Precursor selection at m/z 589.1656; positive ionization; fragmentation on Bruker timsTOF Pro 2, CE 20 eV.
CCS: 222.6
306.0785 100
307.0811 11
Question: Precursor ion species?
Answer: [2M+Na]+
Question: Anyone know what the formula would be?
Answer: C13H17NO4S
